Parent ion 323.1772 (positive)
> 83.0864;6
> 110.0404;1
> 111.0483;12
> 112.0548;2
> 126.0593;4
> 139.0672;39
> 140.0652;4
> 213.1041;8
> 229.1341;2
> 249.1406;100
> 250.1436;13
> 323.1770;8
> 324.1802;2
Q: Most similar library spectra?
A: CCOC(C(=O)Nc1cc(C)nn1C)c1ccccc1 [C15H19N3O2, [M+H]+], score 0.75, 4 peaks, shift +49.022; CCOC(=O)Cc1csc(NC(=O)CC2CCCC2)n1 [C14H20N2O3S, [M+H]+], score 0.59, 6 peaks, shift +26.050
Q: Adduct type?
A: [M+H]+
Q: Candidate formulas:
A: C19H27ClO2 (-0.1 ppm), C17H23FN2O3 (+2.0 ppm), C15H25F3N2S (+2.7 ppm), C10H26N8S2 (-7.0 ppm), C12H26N4O4S (+7.6 ppm); 28 CHNOPSFCl formulas within 10 ppm
Q: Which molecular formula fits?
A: C17H23FN2O3
Q: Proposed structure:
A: CCOC(=O)CNc1ccc(F)c(NC(=O)C2CCCCC2)c1
Q: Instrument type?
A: Bruker timsTOF Pro 2
Q: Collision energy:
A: stepped 20/40/60 eV
Q: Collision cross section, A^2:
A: 187.4
